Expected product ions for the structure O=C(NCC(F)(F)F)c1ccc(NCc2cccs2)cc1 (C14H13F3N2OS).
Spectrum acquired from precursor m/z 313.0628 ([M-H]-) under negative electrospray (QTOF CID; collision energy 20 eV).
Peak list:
**strong (over 30%)** 216.052, 313.063
**medium (5 to 30%)** 176.040, 189.047, 196.046, 273.050, 293.057
**weak (up to 5%)** 117.046, 229.060, 243.060, 253.045
